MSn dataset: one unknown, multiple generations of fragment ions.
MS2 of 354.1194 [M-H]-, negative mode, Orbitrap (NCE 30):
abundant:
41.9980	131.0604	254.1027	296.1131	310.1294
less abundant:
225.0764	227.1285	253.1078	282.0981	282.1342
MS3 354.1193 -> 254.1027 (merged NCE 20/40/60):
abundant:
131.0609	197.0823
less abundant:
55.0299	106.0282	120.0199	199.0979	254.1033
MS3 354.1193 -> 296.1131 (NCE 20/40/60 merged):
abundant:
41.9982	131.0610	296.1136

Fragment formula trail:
C17H16N5O4- -(C2H2O2)-> C15H14N5O2-
1. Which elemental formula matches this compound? C17H17N5O4
2. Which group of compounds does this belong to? Amines
3. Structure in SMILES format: Cc1ccccc1N1CCn2c1nc1c2c(=O)n(CC(=O)O)c(=O)n1C
